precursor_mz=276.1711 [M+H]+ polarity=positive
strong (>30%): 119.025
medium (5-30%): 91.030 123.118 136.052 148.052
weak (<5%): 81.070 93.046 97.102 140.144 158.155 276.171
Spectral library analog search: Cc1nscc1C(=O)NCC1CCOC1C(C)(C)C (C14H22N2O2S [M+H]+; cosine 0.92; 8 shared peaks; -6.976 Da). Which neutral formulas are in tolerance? C8H21N9S (-0.9 ppm), C15H21N3O2 (+1.6 ppm), C8H18FN9O (+7.2 ppm); 8 CHNOPSFCl formulas within 10 ppm. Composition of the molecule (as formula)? C15H21N3O2. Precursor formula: C15H22N3O2+. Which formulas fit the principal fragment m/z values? 148.052 C7H6N3O+; 136.052 C6H6N3O+; 123.118 C9H15+; 119.025 C6H3N2O+; 91.030 C5H3N2+. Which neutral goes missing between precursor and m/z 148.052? C8H16O. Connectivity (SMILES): CC(C)(C)C1OCCC1CNC(=O)c1c[nH]c(C#N)c1. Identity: N-{[(2S,3R)-2-tert-butyloxolan-3-yl]methyl}-5-cyano-1H-pyrrole-3-carboxamide. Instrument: Bruker timsTOF Pro 2. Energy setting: stepped 20/40/60 eV. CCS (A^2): 169.9.
